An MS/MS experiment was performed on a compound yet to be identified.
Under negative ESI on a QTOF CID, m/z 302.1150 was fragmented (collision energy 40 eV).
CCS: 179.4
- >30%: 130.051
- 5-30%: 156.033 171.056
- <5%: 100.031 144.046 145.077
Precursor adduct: [M-H]-. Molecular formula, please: C15H17N3O4. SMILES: O1CCN(C(=O)Cc2nn(C)c3ccccc23)C(C(=O)O)C1.
